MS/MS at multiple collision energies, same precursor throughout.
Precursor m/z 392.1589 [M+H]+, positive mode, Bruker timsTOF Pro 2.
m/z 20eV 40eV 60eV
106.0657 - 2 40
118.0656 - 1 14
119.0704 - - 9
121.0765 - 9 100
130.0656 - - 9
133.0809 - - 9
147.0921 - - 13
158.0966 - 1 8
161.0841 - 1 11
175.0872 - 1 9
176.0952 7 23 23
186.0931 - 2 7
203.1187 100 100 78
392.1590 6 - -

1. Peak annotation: 147.0921 C9H11N2+, 121.0765 C7H9N2+, 118.0656 C8H8N+
2. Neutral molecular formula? C20H20F3N3O2
3. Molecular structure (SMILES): CC(Nc1ccc(N2CCCC2=O)cc1)C(=O)Nc1ccccc1C(F)(F)F
